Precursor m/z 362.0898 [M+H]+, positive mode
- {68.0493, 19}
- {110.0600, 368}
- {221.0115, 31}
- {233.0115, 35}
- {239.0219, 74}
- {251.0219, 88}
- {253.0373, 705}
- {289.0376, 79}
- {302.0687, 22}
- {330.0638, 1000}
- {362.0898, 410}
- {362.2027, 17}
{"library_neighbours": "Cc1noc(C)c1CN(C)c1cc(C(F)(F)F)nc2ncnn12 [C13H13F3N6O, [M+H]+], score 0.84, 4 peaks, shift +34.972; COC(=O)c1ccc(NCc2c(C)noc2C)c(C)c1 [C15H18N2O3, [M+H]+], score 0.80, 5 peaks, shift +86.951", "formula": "C17H16ClN3O4", "fragments": "330.0638 C16H13ClN3O3+; 253.0373 C11H10ClN2O3+; 251.0219 C11H8ClN2O3+; 239.0219 C10H8ClN2O3+; 110.0600 C6H8NO+", "rdbe": "11", "smiles": "c1ccc(Cl)c2[nH]c(=O)c(C(=O)OC)c(NCc3c(C)noc3C)c12", "instrument": "Orbitrap ID-X", "collision_energy": "15% (normalized)"}
